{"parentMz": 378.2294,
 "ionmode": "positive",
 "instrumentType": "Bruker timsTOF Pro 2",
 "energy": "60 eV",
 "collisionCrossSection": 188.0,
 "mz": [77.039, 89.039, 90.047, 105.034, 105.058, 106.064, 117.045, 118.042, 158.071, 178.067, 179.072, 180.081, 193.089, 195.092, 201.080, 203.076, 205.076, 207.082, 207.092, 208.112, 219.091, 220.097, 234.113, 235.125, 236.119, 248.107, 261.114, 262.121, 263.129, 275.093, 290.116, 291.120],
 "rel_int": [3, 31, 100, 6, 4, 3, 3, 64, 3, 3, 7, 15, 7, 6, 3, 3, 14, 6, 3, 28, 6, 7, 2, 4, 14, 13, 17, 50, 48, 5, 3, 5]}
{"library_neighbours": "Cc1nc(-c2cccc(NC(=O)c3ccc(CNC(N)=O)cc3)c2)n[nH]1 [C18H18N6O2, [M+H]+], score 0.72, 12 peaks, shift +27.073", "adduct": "[M+H]+", "neutral_mass": "377.2216", "candidate_formulas": "C22H27N5O (+1.5 ppm), C21H32ClN3O (-3.4 ppm), C16H29F2N5O3 (-4.6 ppm); 32 CHNOPSFCl formulas within 10 ppm", "formula": "C22H27N5O", "fragments": "263.129 C16H15N4+, 262.121 C18H16NO+, 261.114 C16H13N4+, 248.107 C17H14NO+, 180.081 C13H10N+, 179.072 C13H9N+, 90.047 C7H6+, 89.039 C7H5+", "diagnostic_ions": "105.034 = benzoyl", "groups": "amide; tertiary amine; benzene ring", "smiles": "CCN(Cc1ccc(C(=O)Nc2cccc(-c3n[nH]c(C)n3)c2)cc1)C(C)C"}
